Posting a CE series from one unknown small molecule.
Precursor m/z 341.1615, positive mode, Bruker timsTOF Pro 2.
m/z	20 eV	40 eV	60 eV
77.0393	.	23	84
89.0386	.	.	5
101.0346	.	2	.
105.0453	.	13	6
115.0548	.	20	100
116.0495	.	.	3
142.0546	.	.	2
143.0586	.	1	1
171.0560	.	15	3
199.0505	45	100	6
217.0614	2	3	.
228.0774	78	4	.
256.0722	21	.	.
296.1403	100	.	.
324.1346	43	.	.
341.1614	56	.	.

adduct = [M+H]+
formula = C18H20N4O3
smiles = NC(=O)CN(C(=O)c1ccc(=O)n(-c2ccccc2)n1)C1CCCC1
